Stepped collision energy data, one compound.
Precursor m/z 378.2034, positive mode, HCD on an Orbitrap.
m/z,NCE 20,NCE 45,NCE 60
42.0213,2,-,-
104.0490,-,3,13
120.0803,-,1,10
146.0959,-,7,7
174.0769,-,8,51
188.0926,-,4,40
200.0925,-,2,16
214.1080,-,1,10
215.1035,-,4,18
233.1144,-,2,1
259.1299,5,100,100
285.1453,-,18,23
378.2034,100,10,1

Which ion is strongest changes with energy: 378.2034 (C20H24N7O+) at the low end, 259.1299 (C12H15N6O+) at the high end.
Ion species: [M+H]+. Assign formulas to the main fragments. 285.1453 C14H17N6O+, 259.1299 C12H15N6O+, 215.1035 C10H11N6+, 214.1080 C11H12N5+, 200.0925 C10H10N5+, 188.0926 C9H10N5+, 174.0769 C8H8N5+, 104.0490 C7H6N+. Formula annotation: C20H23N7O. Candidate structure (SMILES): c1ccc(N2CCN(c3nc(N4CCOCC4)c4nccnc4n3)CC2)cc1. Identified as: 4-[2-(4-phenylpiperazinyl)pteridin-4-yl]morpholine.
